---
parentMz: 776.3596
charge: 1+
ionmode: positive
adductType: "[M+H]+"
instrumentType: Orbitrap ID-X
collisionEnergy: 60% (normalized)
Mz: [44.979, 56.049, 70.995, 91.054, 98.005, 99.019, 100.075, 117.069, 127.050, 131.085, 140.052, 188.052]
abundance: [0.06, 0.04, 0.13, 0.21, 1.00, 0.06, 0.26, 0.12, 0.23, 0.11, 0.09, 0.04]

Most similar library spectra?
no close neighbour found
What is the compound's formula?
C40H53N7O5S2
Q: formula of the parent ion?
C40H54N7O5S2+
Key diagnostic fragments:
100.075 = methylene-morpholinium; 91.054 = benzyl/tropylium
Count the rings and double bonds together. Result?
18
Proposed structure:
CC(C)c1nc(CN(C)C(=O)NC(CCN2CCOCC2)C(=O)NC(CCC(Cc2ccccc2)NC(=O)OCc2cncs2)Cc2ccccc2)cs1
Substance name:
Cobicistat
